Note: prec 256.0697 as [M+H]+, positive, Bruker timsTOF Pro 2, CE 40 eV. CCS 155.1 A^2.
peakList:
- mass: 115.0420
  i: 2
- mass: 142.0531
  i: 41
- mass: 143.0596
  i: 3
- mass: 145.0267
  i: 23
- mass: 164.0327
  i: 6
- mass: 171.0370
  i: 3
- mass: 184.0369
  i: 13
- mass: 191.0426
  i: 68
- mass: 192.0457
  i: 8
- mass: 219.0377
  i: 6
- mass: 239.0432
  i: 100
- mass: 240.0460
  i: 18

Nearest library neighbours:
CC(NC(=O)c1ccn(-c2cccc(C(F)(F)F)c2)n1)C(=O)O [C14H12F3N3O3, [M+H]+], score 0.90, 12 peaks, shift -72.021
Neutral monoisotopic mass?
255.0619
What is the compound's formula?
C11H8F3N3O
State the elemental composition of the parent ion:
C11H9F3N3O+
Predicted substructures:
amide; benzene ring; pyrazole; trifluoromethyl
Structure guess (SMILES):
c1cc(-n2ccc(C(N)=O)n2)cc(C(F)(F)F)c1
What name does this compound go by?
1-[3-(trifluoromethyl)phenyl]-1H-pyrazole-3-carboxamide
